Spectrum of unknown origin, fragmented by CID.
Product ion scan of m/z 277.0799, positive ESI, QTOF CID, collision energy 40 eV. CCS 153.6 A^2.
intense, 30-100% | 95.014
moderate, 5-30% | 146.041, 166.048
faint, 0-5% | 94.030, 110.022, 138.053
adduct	[M+H]+
neutral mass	276.0722
fragments	166.048 C6H7F3NO+; 146.041 C6H6F2NO+; 138.053 C5H7F3N+; 110.022 C3H3F3N+
formula	C11H11F3N2O3
rdbe	6
groups	amide, lactam, furan, trifluoromethyl
smiles	N1(CC(F)(F)F)CCC(NC(=O)c2ccoc2)C1=O
